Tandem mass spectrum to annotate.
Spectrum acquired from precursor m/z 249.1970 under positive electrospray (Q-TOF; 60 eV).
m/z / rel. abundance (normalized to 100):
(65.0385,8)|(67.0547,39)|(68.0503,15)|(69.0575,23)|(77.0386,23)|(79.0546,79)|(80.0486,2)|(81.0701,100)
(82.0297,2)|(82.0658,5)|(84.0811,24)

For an [M+H-H2O]+ ion, the uncharged species has mass 249.1970 + 17.0033 = 266.2003 Da.
Mass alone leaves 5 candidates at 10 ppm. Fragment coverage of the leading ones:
C12H27FN2O3 -1.1 ppm, 15%
C15H26N2O2 +3.2 ppm, 100%
C8H23FN8O +9.0 ppm, 64%
Fragment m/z 82.0297 (C4H4NO+) is derivable from C15H26N2O2 only; C8H23FN8O lacks the atoms for it.
C15H26N2O2 accounts for the largest share of fragment intensity and is selected (+3.2 ppm, RDBE 4).
Main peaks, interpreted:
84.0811 C5H10N+, loss of C10H15NO
81.0701 C6H9+, loss of C9H16N2O
79.0546 C6H7+, loss of C9H18N2O
77.0386 C6H5+, loss of C9H20N2O
69.0575 C4H7N+, loss of C11H18NO
68.0503 C4H6N+, loss of C11H19NO
67.0547 C5H7+, loss of C10H18N2O
Possible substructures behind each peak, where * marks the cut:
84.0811 *NCC(*)C1CC1
81.0701 *C1CCCCC1
67.0547 *CC(*)C1CC1
It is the C15H26N2O2 compound drawn as C1CCC(C2CC2NC(=O)NCC(O)C2CC2)CC1.
